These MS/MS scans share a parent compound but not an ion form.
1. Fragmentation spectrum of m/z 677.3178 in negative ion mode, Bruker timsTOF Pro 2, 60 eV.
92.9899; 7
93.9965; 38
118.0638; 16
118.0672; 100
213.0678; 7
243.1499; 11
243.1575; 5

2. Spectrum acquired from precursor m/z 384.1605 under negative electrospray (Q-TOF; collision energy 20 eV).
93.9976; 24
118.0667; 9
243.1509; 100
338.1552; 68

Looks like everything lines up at 339.1625 from 677.3178 as [2M-H]-, 339.1623 from 384.1605 as [M+HCOO]- neutral.
Which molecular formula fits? C16H25N3O3S. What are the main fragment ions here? from the [M+HCOO]- precursor, 338.1552 C16H24N3O3S-, 243.1509 C15H19N2O-, 118.0667 C8H8N-, 93.9976 CH4NO2S-. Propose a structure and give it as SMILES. CNS(=O)(=O)Cc1ccc(CNC(=O)NC2CCCCC2)cc1.
